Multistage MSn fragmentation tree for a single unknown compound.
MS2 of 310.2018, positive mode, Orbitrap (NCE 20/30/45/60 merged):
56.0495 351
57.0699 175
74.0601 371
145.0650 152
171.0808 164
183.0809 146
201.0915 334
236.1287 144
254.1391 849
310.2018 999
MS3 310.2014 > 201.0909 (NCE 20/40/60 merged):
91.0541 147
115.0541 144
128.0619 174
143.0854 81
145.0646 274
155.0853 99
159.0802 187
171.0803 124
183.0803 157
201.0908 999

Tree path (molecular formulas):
C17H28NO4+ -(C4H15NO2)-> C13H13O2+
ADDUCT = [M+H]+
FORMULA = C17H27NO4
CLASS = Benzenoids / Tetralins
SMILES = CC(C)(C)NCC(O)COc1cccc2c1CC(O)C(O)C2
NAME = nadolol
